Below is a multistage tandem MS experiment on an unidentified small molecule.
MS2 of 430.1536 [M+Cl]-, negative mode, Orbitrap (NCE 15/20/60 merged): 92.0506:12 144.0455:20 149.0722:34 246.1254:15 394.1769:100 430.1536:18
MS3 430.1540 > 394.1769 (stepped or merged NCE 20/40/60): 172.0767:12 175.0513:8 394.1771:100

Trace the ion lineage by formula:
C22H25ClN3O4- -(ClH)-> C22H24N3O4-
- Formula: C22H25N3O4
- Structural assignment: CCOc1ccccc1C(=O)N1CCCC1C(=O)Nc1cccc(C(=O)NC)c1
